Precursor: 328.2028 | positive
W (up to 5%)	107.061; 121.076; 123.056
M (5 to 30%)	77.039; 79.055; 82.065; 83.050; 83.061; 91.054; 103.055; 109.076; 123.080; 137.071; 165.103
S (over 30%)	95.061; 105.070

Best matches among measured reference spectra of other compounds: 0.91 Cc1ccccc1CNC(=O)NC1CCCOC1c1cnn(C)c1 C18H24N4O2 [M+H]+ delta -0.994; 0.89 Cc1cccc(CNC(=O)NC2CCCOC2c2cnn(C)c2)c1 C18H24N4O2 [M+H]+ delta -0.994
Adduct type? [M+H]+
What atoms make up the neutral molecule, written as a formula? C19H25N3O2
Give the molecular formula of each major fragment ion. 137.071 C7H9N2O+; 109.076 C6H9N2+; 105.070 C8H9+; 95.061 C5H7N2+; 79.055 C6H7+
Output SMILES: CC(CC(=O)NC1CCCOC1c1cnn(C)c1)c1ccccc1
Which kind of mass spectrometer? Bruker timsTOF Pro 2
Collision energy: 60 eV
CCS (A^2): 173.2
